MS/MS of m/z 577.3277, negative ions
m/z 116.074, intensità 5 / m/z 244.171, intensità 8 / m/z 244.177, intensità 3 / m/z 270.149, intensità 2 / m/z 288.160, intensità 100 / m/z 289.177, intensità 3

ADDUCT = [2M-H]-
FORMULA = C17H23NO3
SMILES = CC(CCC(=O)O)NC(=O)CC1CC(c2ccccc2)C1
INSTRUMENT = Bruker timsTOF Pro 2
COLLISION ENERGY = 40 eV
CCS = 242.9
